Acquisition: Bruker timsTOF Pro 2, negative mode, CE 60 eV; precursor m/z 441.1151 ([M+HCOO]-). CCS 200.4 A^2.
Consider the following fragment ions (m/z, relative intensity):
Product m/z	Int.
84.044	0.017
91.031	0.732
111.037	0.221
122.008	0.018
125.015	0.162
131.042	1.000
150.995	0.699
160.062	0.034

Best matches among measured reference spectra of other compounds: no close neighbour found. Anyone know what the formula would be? C18H19ClF2N4O2. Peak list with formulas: 150.995 C8H4ClO-, 131.042 C5H5F2N2-, 125.015 C5H2FN2O-.
